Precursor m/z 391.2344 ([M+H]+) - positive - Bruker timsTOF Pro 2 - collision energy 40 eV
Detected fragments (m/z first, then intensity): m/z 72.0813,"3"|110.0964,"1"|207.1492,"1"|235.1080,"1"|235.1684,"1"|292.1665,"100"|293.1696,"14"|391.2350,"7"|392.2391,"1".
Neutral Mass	390.2267
Precursor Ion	C20H31N4O4+
Fragments	292.1665 C15H22N3O3+; 72.0813 C4H10N+
Formula	C20H30N4O4
Rdbe	8
Groups	amide; lactam; tertiary amine; piperidine; morpholine
Smiles	CC(C)N1CCC(N2CCC(c3ncc(C(=O)N4CCOCC4)o3)CC2)C1=O
